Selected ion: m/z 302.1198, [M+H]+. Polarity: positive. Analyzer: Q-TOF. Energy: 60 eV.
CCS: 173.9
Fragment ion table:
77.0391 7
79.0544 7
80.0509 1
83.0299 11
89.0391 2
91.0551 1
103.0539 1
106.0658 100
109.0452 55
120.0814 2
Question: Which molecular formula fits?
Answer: C17H16FNO3
Question: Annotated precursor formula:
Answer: C17H17FNO3+
Question: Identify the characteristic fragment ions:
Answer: 109.0452 = fluorobenzyl; 77.0391 = phenyl
Question: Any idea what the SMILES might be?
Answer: O=C(O)CCc1ccc(NC(=O)Cc2cccc(F)c2)cc1
Question: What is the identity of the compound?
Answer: 3-{4-[2-(3-fluorophenyl)acetamido]phenyl}propanoic acid
